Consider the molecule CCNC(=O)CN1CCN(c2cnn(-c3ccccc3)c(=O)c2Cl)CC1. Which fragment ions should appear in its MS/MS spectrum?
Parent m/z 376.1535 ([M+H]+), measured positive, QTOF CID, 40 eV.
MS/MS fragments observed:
70.066 2 C4H8N+
77.039 4 C6H5+
98.085 3 C5H10N2+
105.046 3 C6H5N2+
155.014 3
198.056 17
232.028 13 C11H7ClN3O+
239.094 3 C13H11N4O+
248.060 4 C12H11ClN3O+
260.060 63 C13H11ClN3O+
267.125 18 C15H15N4O+
268.133 68
288.078 24
303.102 100 C15H16ClN4O+
CCS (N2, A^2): 200.7
